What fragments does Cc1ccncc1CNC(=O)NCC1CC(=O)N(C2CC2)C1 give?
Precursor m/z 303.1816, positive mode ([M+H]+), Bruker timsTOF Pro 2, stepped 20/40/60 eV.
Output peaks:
+++ [30-100%]: [106.0661,149.0718,303.1822]
++ [5-30%]: [77.0397,155.1186]
+ [0-5%]: [72.0819,79.0552,181.0982]
